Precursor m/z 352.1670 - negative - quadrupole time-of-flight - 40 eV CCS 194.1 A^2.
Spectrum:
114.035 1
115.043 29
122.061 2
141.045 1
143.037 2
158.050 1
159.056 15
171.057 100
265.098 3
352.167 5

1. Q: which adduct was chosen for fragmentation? [M-H]-
2. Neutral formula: C20H23N3O3
3. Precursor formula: C20H22N3O3-
4. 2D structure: Cc1ccc(C(CNC(=O)c2ccc3cc[nH]c3c2)N2CCOCC2)o1
